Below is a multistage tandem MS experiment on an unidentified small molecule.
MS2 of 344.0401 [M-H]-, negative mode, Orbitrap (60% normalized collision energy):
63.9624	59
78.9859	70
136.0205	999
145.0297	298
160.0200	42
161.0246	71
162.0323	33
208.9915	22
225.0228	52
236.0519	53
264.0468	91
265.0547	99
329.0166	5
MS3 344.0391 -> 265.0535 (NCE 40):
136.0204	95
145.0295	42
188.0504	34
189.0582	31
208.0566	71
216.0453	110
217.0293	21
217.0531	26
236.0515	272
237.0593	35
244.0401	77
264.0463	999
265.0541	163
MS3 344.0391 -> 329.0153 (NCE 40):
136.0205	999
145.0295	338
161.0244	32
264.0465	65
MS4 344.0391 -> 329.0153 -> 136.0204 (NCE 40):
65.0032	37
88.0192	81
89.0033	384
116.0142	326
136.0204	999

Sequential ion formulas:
C17H11FNO4S- -(CH3O2S)-> C16H8FNO2-
C17H11FNO4S- -(CH3)-> C16H8FNO4S- -(C9H5O3S)-> C7H3FNO-
State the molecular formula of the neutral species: C17H12FNO4S. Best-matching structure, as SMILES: O(c1cc(F)cc(C#N)c1)c1ccc(S(C)(=O)=O)c2c1CCC2=O.
